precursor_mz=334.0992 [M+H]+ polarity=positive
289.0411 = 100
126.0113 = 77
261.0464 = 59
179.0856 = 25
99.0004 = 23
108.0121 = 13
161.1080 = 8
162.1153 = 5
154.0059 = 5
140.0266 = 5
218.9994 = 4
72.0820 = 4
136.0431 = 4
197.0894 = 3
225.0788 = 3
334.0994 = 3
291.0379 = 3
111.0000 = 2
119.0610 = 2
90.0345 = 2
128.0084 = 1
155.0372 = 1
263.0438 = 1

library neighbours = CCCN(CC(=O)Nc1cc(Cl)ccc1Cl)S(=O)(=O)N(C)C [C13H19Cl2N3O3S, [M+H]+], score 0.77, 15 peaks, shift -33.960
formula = C13H20ClN3O3S
smiles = CCCN(CC(=O)Nc1ccc(Cl)cc1)S(=O)(=O)N(C)C
instrument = Bruker timsTOF Pro 2
collision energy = stepped 20/40/60 eV
ccs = 173.8
